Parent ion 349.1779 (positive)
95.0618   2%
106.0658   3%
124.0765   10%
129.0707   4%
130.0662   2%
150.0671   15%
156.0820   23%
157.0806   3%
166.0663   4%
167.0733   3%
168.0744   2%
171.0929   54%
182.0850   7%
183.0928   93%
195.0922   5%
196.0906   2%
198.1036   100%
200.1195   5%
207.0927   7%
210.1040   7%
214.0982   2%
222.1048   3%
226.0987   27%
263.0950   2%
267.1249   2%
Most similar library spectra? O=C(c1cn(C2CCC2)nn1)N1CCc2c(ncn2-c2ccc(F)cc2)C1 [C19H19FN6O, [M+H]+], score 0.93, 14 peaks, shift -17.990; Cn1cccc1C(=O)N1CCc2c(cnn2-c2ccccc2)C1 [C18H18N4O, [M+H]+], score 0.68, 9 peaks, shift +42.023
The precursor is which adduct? [M+H]+
Monoisotopic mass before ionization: 348.1699
Molecular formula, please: C19H20N6O
Fragment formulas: 198.1036 C12H12N3+; 183.0928 C12H11N2+; 171.0929 C11H11N2+
Structure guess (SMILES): O=C(c1cn(C2CCC2)nn1)N1CCc2c(ncn2-c2ccccc2)C1
Putative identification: 1-cyclobutyl-4-{1-phenyl-1H,4H,5H,6H,7H-imidazo[4,5-c]pyridine-5-carbonyl}-1H-1,2,3-triazole
Which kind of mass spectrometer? Bruker timsTOF Pro 2
Which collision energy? 40 eV
CCS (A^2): 193.1
